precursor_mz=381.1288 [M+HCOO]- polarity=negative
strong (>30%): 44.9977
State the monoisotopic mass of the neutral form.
336.1310
Which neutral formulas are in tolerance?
C15H15F3N6 (-1.3 ppm), C9H23ClF2N6OS (-1.4 ppm), C17H18F6 (-2.0 ppm), C12H24F4N2S2 (-3.3 ppm), C10H18F2N8OS (+4.1 ppm); 32 CHNOPSFCl formulas within 5 ppm
Give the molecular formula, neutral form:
C15H15F3N6
Elemental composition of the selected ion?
C16H16F3N6O2-
Putative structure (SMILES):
CNc1cccc(-c2cn(Cc3cc(C(F)(F)F)nn3C)nn2)c1
Which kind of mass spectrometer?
Orbitrap ID-X
Collision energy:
NCE 15%
